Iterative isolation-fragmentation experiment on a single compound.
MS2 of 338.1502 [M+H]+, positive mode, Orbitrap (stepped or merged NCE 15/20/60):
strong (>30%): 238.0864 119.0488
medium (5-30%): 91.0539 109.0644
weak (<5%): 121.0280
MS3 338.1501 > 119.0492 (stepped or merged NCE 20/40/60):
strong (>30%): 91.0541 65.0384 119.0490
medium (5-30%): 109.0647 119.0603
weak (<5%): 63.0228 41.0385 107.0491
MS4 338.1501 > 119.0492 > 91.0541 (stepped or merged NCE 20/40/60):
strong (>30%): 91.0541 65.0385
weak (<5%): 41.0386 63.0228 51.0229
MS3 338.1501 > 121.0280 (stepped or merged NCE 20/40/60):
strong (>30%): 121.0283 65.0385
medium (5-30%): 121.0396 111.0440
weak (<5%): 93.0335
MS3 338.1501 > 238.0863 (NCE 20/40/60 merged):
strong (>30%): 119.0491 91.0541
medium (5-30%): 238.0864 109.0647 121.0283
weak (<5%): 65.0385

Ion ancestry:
C19H20N3O3+ -(C11H13N3O2)-> C8H7O+ -(CO)-> C7H7+
C19H20N3O3+ -(C4H8N2O)-> C15H12NO2+
FORMULA	C19H19N3O3
SMILES	C(=O)(NNC(=O)C1CC1)c1ccc(NC(=O)c2ccccc2C)cc1
